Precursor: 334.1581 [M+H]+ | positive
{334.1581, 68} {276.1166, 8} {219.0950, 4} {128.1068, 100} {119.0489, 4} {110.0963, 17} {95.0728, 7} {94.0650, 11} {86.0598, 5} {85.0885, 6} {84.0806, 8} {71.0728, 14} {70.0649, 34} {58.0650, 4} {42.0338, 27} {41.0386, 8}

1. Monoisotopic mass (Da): 333.1511
2. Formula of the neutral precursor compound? C17H23N3O2S
3. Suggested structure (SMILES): CC1CN(CC(=O)Nc2sc3c(c2C#N)CCCC3)CC(C)O1
4. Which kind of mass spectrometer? Orbitrap ID-X, MSn scans merged into one pseudo-MS2
5. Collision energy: merged NCE 20/30/40/60
